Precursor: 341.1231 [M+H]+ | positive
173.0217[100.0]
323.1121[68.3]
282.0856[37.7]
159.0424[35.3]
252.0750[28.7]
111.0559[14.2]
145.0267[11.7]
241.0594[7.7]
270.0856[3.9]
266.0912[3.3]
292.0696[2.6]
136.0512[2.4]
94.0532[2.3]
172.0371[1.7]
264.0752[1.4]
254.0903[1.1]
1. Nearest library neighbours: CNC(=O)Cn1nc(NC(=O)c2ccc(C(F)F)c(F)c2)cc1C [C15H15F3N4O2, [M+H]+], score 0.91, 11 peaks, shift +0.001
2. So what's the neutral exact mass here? 340.1147
3. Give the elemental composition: C15H15F3N4O2
4. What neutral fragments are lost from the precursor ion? H2O (water) to 323.1121
5. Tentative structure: CNC(=O)Cn1nc(NC(=O)c2ccc(C(F)(F)F)cc2)cc1C
6. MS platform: Bruker timsTOF Pro 2
7. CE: 40 eV
8. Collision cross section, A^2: 181.4
